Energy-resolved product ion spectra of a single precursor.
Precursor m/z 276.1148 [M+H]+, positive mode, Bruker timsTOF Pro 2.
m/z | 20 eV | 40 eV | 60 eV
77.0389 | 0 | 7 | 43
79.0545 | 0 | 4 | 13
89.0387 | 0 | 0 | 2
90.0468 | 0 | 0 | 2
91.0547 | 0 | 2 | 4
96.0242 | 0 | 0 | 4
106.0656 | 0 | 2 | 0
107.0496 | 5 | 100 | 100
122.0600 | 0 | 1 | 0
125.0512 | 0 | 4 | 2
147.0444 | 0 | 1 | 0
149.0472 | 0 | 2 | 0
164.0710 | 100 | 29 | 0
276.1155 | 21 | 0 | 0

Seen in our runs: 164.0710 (C9H10NO2+) tops the low-energy scan, 107.0496 (C7H7O+) tops the high-energy scan.
Question: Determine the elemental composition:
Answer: C14H14FN3O2
Question: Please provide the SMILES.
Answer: NC(=O)COc1cccc(CNc2ncccc2F)c1
